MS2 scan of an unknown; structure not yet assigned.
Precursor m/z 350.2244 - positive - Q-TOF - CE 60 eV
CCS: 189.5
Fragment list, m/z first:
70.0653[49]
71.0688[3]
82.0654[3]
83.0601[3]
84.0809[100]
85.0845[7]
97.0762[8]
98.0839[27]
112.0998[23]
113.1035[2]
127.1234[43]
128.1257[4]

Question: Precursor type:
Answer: [M+H]+
Question: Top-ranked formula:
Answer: C19H28FN3O2
Question: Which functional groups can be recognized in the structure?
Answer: amide; tertiary amine; benzene ring; piperazine; aryl fluoride
Question: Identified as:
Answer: N-[2-(cyclopentyloxy)-4-fluorophenyl]-2-(4-methylpiperazin-1-yl)propanamide
Question: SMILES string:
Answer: CC(C(=O)Nc1ccc(F)cc1OC1CCCC1)N1CCN(C)CC1
